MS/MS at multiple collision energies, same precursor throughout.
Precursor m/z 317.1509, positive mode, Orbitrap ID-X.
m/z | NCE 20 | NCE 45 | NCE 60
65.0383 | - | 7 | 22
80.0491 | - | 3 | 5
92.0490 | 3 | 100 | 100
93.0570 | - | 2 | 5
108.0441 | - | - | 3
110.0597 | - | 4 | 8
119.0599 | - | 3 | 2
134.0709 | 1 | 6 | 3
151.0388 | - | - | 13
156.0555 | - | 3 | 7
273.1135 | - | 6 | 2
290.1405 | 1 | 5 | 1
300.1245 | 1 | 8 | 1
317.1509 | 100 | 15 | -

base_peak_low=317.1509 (C18H17N6+); base_peak_high=92.0490 (C6H6N+)
{"adduct": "[M+H]+", "formula": "C18H16N6", "smiles": "Cc1cccc(-n2ncc3c(NCc4cccnc4)ncnc32)c1"}
